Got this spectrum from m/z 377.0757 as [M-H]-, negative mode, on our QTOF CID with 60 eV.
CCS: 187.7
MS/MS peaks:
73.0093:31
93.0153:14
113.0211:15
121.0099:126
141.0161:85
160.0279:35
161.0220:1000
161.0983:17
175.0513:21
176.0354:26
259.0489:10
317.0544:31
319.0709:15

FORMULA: C18H13F3N2O4
GROUPS: amide; imide; benzene ring; trifluoromethyl
SMILES: c1ccc(OCC(=O)Nc2ccc3c(c2)C(=O)N(C)C3=O)cc1C(F)(F)F
